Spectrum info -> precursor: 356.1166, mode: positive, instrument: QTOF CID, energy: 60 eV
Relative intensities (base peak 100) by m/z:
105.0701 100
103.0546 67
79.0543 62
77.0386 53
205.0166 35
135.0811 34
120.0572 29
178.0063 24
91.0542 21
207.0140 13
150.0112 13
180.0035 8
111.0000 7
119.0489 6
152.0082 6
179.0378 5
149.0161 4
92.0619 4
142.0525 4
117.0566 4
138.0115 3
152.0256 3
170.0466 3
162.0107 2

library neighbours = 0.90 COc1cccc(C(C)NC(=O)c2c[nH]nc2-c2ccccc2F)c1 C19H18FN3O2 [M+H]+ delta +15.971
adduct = [M+H]+
formula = C19H18ClN3O2
precursor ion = C19H19ClN3O2+
smiles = COc1cccc(C(C)NC(=O)c2c[nH]nc2-c2ccc(Cl)cc2)c1
